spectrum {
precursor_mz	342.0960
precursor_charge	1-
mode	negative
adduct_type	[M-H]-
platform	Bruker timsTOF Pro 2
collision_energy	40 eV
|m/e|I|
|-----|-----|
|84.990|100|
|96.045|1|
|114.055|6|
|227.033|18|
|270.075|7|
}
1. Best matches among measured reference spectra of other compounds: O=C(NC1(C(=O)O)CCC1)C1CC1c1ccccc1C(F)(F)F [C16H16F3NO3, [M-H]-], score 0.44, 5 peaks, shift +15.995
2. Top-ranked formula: C16H16F3NO4
3. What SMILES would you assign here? O=C(NC1(C(=O)O)CCC1)C1CC1c1ccccc1OC(F)(F)F
